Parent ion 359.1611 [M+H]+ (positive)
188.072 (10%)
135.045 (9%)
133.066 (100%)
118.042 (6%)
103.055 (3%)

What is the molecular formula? C19H22N2O5
Major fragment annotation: 188.072 C11H10NO2+, 135.045 C8H7O2+
SMILES: n1cc(-c2ccc(OC)cc2)oc1CCC(=O)N1CCC(C)(C(=O)O)C1
Best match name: 1-{3-[5-(4-methoxyphenyl)-1,3-oxazol-2-yl]propanoyl}-3-methylpyrrolidine-3-carboxylic acid
Instrument: Bruker timsTOF Pro 2
Energy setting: 60 eV
Collision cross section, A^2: 191.8
